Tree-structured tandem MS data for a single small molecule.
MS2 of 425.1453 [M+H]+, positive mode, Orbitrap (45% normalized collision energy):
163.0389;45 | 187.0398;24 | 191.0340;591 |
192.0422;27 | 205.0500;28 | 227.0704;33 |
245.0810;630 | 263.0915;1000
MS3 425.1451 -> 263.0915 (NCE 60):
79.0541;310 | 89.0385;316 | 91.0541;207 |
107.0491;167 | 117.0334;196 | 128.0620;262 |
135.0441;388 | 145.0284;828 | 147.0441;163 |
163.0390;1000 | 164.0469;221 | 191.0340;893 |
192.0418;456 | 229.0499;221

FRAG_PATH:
C20H25O10+ -(C6H10O5)-> C14H15O5+
1. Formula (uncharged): C20H24O10
2. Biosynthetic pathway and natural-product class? Shikimates and Phenylpropanoids > Coumarins
3. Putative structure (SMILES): CC(C)(O)C1Cc2cc3ccc(=O)oc3c(OC3OC(CO)C(O)C(O)C3O)c2O1
4. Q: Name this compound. Rutarin
